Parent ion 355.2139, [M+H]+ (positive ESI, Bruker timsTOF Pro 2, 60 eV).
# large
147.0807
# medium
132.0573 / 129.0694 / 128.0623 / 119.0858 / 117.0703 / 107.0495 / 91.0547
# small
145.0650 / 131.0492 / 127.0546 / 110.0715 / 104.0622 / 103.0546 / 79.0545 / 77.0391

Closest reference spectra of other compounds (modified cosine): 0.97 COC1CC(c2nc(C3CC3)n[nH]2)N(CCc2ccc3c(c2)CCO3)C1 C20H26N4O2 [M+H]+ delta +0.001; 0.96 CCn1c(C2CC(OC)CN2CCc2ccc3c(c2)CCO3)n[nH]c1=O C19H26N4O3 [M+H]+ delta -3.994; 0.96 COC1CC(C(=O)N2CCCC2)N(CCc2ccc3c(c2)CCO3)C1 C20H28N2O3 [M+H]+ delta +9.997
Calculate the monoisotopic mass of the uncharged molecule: 354.2056
Formulas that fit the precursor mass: C17H27FN4O3 (-0.3 ppm), C10H27FN10OS (-2.2 ppm), C20H26N4O2 (+3.0 ppm), C20H34OS2 (+4.3 ppm), C16H32ClFN2O3 (-5.4 ppm); 38 CHNOPSFCl formulas within 10 ppm
Which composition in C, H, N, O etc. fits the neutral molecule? C20H26N4O2
Elemental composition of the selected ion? C20H27N4O2+
Main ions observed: 147.0807 C10H11O+, 119.0858 C9H11+, 91.0547 C7H7+
Which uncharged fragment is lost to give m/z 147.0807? C10H16N4O
Give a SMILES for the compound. COC1CC(c2nnc3n2CCC3)N(CCc2ccc3c(c2)CCO3)C1
